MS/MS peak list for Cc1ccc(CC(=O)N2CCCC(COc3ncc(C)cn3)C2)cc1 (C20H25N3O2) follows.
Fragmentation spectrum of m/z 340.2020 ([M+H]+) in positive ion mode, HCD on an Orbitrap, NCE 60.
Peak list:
44.0493	999
56.0492	23
69.0695	102
70.0647	20
91.0538	25
98.0960	790
105.0694	494
146.0959	75
160.0752	113
